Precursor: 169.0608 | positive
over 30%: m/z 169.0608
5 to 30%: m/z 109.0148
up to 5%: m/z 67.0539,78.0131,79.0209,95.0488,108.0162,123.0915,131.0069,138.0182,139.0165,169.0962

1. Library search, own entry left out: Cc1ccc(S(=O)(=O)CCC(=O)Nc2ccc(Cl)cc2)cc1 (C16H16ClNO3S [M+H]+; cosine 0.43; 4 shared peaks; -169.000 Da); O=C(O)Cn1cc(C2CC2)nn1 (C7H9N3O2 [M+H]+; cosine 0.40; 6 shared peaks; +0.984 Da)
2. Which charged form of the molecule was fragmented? [M+H]+
3. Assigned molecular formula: C7H8N2O3
4. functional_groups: carboxylic acid
5. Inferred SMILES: Cc1n[nH]c(=O)c(C(=O)O)c1C
6. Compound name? 5,6-dimethyl-3-oxo-2,3-dihydropyridazine-4-carboxylic acid
7. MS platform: Orbitrap ID-X
8. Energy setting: NCE 20
